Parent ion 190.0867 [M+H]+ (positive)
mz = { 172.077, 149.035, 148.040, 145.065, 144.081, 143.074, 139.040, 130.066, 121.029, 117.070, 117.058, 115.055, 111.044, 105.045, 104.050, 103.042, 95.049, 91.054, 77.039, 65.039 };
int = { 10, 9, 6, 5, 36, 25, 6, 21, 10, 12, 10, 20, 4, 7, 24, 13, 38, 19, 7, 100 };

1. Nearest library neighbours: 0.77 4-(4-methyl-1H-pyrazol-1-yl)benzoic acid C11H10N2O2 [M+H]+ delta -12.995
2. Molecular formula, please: C11H11NO2
3. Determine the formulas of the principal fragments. 144.081 C10H10N+, 143.074 C10H9N+, 130.066 C9H8N+, 104.050 C7H6N+, 95.049 C6H7O+
4. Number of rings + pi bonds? 7
5. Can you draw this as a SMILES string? O=C(O)c1ccc(N2CC=CC2)cc1
6. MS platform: Orbitrap ID-X
7. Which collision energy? 60% (normalized)
